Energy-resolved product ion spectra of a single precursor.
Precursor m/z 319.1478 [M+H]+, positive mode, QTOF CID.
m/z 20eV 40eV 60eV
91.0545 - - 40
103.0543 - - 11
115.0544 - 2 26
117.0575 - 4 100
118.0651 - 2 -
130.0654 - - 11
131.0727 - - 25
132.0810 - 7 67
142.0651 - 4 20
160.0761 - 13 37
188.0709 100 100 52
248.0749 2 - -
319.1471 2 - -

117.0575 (C8H7N+) becomes the base peak at high energy, while 188.0709 (C11H10NO2+) holds that role at low energy.
{"formula": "C17H22N2O2S", "smiles": "CCCC1SCCN1C(=O)c1ccc2c(c1)CCC(=O)N2C"}
